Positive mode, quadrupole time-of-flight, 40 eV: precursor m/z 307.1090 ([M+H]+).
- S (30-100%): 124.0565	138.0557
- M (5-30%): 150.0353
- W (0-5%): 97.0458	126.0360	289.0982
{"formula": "C15H15FN2O4", "smiles": "o1nc(C(=O)Nc2ccc(CC(=O)O)c(F)c2)cc1C(C)C", "name": "2-{2-fluoro-4-[5-(propan-2-yl)-1,2-oxazole-3-amido]phenyl}acetic acid"}
